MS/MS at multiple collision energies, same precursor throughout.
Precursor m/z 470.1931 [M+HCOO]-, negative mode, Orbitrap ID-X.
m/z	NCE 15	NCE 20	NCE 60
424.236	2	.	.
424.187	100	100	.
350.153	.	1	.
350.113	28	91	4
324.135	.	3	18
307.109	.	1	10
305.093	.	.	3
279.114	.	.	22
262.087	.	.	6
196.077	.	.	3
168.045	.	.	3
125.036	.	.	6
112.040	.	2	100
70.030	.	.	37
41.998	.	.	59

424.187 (C23H26N3O5-) is most intense at low collision energy but is overtaken by 112.040 (C5H6NO2-) at high collision energy.
Which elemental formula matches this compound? C23H27N3O5. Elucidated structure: CC(C)(C)OC(=O)NCCCC#Cc1cccc2c1CN(C1CCC(=O)NC1=O)C2=O.
